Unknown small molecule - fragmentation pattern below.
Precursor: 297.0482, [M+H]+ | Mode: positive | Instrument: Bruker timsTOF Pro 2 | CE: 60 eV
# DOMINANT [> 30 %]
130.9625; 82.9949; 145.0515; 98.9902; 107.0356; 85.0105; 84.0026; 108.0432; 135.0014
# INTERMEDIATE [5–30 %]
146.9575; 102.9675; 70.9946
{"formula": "C11H12N4O2S2", "rdbe": "8", "smiles": "CC(C)n1cc(C#N)c(NS(=O)(=O)c2cccs2)n1"}
